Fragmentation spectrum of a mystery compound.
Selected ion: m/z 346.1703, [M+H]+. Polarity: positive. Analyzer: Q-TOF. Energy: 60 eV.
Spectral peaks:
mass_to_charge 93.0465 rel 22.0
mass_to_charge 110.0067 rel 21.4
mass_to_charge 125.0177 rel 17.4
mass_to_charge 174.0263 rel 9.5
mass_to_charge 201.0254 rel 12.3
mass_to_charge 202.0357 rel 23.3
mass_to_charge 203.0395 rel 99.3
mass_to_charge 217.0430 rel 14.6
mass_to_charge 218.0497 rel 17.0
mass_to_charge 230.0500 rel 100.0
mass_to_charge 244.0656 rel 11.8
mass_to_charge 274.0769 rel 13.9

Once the [M+H]+ adduct is accounted for, M = 346.1703 - 1.0073 = 345.1630 Da.
Formula: C17H23N5OS, +2.0 ppm, RDBE 9 (one of 45 candidates at 10 ppm).
The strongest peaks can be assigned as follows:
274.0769 C12H12N5OS+, loss of C5H12
244.0656 C11H10N5S+, loss of C6H14O
230.0500 C10H8N5S+, loss of C7H16O
218.0497 C9H8N5S+, loss of C8H16O
203.0395 C9H7N4S+, loss of C8H17NO
201.0254 C9H5N4S+, loss of C8H19NO
Fragmentation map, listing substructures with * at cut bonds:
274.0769 *OC(*)CCNc1ccc2nnc(-c3ccsc3)n2n1
244.0656 *CCNc1ccc2nnc(-c3ccsc3)n2n1
230.0500 *CNc1ccc2nnc(-c3ccsc3)n2n1
218.0497 *Nc1ccc2nnc(-c3ccsc3)n2n1
Best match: CCOC(CCNc1ccc2nnc(-c3ccsc3)n2n1)C(C)C [C17H23N5OS]
